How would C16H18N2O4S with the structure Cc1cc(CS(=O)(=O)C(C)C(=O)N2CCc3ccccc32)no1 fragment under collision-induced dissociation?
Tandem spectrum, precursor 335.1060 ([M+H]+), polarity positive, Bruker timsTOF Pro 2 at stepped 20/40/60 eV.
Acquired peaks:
{"mass": [91.0548, 96.0449, 118.0658, 119.0732, 120.0809, 124.0765, 146.0604, 146.0973, 152.0713, 174.0924, 175.0999, 216.0332, 335.1074],
 "i": [5, 13, 29, 22, 14, 5, 3, 8, 4, 17, 35, 100, 22],
 "ion": ["C7H7+", "C5H6NO+", "C8H8N+", "C8H9N+", "C8H10N+", "", "C9H8NO+", "C10H12N+", "", "C11H12NO+", "C11H13NO+", "C8H10NO4S+", "C16H19N2O4S+"]}
